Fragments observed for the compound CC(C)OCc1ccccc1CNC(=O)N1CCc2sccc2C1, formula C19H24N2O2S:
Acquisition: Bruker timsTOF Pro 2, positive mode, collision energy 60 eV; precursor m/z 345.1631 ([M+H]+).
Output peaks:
strong (>30%): 148.0223 [C8H6NS+] 123.0257 [C7H7S+] 151.0095 [C7H5NOS+] 111.0269 [C6H7S+]
medium (5-30%): 139.0221 104.0504 [C7H6N+] 166.0331 [C8H8NOS+] 79.0551 [C6H7+] 77.0397 [C6H5+] 138.0380 [C7H8NS+] 91.0550 [C7H7+] 121.0114 [C7H5S+] 110.0191 [C6H6S+] 118.0657 [C8H8N+] 122.0077 [C6H4NS+] 105.0705 [C8H9+] 105.0575 [C7H7N+] 146.0608 [C9H8NO+] 133.0527 [C8H7NO+] 94.0660
CCS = 183.3
